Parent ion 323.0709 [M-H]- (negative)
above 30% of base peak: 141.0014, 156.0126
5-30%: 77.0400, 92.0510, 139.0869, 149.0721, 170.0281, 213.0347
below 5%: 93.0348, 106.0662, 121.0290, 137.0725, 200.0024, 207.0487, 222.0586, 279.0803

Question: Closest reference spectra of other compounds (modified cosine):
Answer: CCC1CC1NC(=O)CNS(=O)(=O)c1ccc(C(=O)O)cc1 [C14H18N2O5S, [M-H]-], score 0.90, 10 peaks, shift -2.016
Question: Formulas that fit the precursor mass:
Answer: C14H16N2O5S (+0.6 ppm), C7H19ClF2N6S2 (+3.9 ppm), C12H21O6PS (-4.5 ppm), C15H17O6P (+5.9 ppm), C8H16ClF3N4O4 (-9.4 ppm); 89 CHNOPSFCl formulas within 10 ppm
Question: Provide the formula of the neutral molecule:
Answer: C14H16N2O5S
Question: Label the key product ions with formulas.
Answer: 213.0347 C8H9N2O3S-, 156.0126 C6H6NO2S-, 141.0014 C6H5O2S-
Question: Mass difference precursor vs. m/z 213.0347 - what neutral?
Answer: C6H6O2
Question: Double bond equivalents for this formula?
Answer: 8
Question: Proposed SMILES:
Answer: O=C(CNS(=O)(=O)c1ccc(C(=O)O)cc1)NC1C=CCC1
Question: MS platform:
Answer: Bruker timsTOF Pro 2
Question: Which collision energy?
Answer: 40 eV
Question: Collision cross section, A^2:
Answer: 168.7
